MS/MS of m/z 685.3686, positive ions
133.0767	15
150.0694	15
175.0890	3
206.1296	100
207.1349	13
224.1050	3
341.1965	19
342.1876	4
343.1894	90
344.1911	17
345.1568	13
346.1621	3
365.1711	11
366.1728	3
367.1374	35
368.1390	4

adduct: [2M+H]+
neutral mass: 342.1804
formula: C17H22N6O2
smiles: Cc1ccc(C(=O)NCC2CCC(=O)N(C)C2c2cnn(C)c2)nn1
name: 6-methyl-N-{[(2S,3R)-1-methyl-2-(1-methyl-1H-pyrazol-4-yl)-6-oxopiperidin-3-yl]methyl}pyridazine-3-carboxamide
instrument: Bruker timsTOF Pro 2
collision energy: 20/40/60 eV combined
ccs: 260.8
